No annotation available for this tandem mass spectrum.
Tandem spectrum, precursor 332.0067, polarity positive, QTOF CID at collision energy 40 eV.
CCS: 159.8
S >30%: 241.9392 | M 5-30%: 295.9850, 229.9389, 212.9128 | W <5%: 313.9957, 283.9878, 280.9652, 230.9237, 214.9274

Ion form [M+H]+; neutral M computed as 332.0067 - 1.0073 = 330.9994.
Allowing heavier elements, C11H14BrN3O2S fits at +1.2 ppm (RDBE 6).
Identify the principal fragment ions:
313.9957 C11H13BrN3OS+, loss of water (H2O)
295.9850 C11H11BrN3S+, loss of two waters (H4O2)
283.9878 C10H11BrN3S+, loss of CH4O2
241.9392 C7H5BrN3S+, loss of C4H10O2
229.9389 C6H5BrN3S+, loss of C5H10O2
212.9128 C6H2BrN2S+, loss of C5H13NO2
We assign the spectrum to 2-[({7-bromothieno[3,2-d]pyrimidin-2-yl}amino)methyl]-2-methylpropane-1,3-diol, formula C11H14BrN3O2S, SMILES CC(CO)(CO)CNc1ncc2scc(Br)c2n1.
